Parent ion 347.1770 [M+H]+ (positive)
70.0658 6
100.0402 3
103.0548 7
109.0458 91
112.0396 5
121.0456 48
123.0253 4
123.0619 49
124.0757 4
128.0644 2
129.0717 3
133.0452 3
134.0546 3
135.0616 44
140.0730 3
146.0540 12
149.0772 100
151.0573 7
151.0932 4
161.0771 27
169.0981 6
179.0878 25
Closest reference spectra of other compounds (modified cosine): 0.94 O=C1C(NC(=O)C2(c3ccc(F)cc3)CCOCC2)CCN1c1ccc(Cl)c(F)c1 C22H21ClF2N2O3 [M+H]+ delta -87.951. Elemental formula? C19H23FN2O3. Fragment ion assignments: 149.0772 C10H10F+, 123.0619 C8H8F+, 109.0458 C7H6F+. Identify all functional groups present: amide, lactam, benzene ring, aryl fluoride. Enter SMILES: O=C(NC1(c2ccc(F)cc2)CCOCC1)C1CC(=O)N(C2CC2)C1. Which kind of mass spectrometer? Bruker timsTOF Pro 2. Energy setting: 40 eV. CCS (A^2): 202.2.
